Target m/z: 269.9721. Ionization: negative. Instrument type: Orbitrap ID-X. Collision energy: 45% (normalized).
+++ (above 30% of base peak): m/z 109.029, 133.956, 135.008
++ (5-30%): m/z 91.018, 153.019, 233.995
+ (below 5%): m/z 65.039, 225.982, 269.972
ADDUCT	[M-H]-
FORMULA	C11H7Cl2NO3
CLASS	Organooxygen compounds
GROUPS	ketone; phenol; benzene ring; aryl chloride
NAME	Pyoluteorin
SMILES	Clc1[nH]c(C(=O)c2c(O)cccc2O)cc1Cl
REPORTED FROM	Pseudomonas fluorescens, Pseudomonas aeruginosa
